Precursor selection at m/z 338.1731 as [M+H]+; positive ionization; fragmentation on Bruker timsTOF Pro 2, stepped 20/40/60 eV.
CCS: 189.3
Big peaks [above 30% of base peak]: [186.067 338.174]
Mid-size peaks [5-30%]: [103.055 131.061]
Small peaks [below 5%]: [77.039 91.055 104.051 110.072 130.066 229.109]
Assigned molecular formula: C17H19N7O. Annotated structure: CCc1nnc2n1CCN(C(=O)c1cnn(-c3cccc(C)c3)n1)C2. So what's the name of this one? 4-{3-ethyl-5H,6H,7H,8H-[1,2,4]triazolo[4,3-a]pyrazine-7-carbonyl}-2-(3-methylphenyl)-2H-1,2,3-triazole.
